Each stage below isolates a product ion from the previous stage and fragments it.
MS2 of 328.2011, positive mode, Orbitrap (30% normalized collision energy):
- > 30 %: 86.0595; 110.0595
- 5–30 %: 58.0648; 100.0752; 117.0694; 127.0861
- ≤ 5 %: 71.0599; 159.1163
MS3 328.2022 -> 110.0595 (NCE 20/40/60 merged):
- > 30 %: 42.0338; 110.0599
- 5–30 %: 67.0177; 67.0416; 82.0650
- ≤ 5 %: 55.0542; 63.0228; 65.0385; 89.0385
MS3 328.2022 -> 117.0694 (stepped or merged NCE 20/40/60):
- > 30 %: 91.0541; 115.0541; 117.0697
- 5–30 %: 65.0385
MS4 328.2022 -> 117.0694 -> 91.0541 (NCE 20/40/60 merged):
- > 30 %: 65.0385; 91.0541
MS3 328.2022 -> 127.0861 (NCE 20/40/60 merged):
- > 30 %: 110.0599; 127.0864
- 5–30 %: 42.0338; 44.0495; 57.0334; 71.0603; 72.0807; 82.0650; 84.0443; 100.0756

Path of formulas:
C19H26N3O2+ -(C13H18N2O)-> C6H8NO+
C19H26N3O2+ -(C10H17N3O2)-> C9H9+ -(C2H2)-> C7H7+
C19H26N3O2+ -(C13H15NO)-> C6H11N2O+
- In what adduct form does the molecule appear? [M+H]+
- What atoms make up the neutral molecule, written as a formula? C19H25N3O2
- Structure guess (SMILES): CCc1onc(C)c1NC(=O)NCC1CCc2ccccc2CC1
